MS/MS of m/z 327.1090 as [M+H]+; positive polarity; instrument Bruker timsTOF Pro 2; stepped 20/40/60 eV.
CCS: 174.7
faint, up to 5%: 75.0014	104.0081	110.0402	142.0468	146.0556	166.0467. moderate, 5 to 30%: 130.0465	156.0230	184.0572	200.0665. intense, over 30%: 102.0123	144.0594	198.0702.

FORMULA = C14H16F2N4OS
SMILES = CC(C)n1cnnc1SCCC(=O)Nc1cc(F)cc(F)c1
NAME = N-(3,5-difluorophenyl)-3-{[4-(propan-2-yl)-4H-1,2,4-triazol-3-yl]sulfanyl}propanamide
